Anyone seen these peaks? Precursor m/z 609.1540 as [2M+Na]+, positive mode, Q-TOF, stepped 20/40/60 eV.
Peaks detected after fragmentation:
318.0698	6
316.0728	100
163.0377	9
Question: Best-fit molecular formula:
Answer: C15H16ClNO3
Question: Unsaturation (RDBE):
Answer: 8
Question: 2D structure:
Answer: O=C(CC1(C(=O)O)CCC1)N1CCc2ccc(Cl)cc21
